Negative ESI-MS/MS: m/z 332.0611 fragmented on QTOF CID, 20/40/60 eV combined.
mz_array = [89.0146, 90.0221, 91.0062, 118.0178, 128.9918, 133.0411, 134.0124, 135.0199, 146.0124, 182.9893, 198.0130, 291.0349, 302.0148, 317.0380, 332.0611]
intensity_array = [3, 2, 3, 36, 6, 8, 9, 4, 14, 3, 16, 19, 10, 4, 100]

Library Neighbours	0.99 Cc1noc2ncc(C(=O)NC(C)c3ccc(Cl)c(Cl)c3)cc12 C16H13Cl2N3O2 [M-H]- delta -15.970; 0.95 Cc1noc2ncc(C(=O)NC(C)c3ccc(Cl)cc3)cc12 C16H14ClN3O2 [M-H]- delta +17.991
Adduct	[M-H]-
Neutral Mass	333.0680
Formula	C16H13ClFN3O2
Precursor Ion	C16H12ClFN3O2-
Groups	amide; benzene ring; pyridine; aryl fluoride; aryl chloride
Smiles	Cc1noc2ncc(C(=O)NC(C)c3ccc(F)c(Cl)c3)cc12
